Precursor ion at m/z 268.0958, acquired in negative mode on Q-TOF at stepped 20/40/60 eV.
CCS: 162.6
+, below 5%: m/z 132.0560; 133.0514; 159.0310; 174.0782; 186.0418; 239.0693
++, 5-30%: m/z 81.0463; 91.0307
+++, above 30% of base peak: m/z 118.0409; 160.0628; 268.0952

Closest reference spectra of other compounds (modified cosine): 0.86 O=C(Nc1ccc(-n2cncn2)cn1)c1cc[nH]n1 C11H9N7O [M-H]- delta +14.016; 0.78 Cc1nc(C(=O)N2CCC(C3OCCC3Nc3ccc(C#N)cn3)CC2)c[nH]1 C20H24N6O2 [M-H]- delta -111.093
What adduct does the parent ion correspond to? [M-H]-
What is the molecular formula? C12H11N7O
What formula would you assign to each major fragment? 160.0628 C7H6N5-; 91.0307 C5H3N2-; 81.0463 C4H5N2-
Substructures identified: amide; pyridine; pyrazole
Elucidated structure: c1nn(C)cc1C(=O)Nc1ccc(-n2cncn2)nc1
